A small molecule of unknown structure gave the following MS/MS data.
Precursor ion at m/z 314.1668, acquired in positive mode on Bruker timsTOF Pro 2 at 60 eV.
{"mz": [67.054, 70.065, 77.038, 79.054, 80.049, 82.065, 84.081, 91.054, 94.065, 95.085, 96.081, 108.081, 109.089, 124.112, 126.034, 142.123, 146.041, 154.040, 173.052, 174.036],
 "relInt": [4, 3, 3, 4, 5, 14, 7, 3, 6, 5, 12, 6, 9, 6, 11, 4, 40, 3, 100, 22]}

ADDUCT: [M+H]+
FORMULA: C18H20FN3O
NAME: 6-fluoro-N-{3-methyl-1-azabicyclo[2.2.2]octan-3-yl}quinoline-8-carboxamide
SMILES: CC1(NC(=O)c2cc(F)cc3cccnc23)CN2CCC1CC2
